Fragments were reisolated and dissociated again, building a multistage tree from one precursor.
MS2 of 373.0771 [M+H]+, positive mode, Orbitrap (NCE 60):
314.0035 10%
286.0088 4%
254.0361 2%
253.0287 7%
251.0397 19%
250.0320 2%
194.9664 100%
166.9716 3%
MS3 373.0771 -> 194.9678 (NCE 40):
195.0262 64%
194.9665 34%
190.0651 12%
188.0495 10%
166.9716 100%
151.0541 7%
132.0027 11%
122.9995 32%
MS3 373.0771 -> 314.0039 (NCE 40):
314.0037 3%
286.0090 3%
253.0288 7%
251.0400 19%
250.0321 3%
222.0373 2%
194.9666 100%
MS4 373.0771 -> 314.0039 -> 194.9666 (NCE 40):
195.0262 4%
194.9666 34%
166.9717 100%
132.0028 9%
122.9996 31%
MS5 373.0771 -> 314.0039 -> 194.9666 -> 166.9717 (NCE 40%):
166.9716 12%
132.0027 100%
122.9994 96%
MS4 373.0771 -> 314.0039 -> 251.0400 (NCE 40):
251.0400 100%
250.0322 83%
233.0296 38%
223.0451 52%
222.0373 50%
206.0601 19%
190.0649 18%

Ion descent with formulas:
C19H18ClN2O2S+ -(C10H14N2O)-> C9H4ClOS+
C19H18ClN2O2S+ -(C3H9N)-> C16H9ClNO2S+ -(C7H5NO)-> C9H4ClOS+ -(CO)-> C8H4ClS+
C19H18ClN2O2S+ -(C3H9N)-> C16H9ClNO2S+ -(CClO)-> C15H9NOS+
1. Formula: C19H17ClN2O2S
2. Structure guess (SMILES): c1(NC(=O)c2sc3ccccc3c2Cl)cccc(C(=O)NC(C)C)c1
3. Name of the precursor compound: 3-chloro-N-{3-[(isopropylamino)carbonyl]phenyl}-1-benzothiophene-2-carboxamide
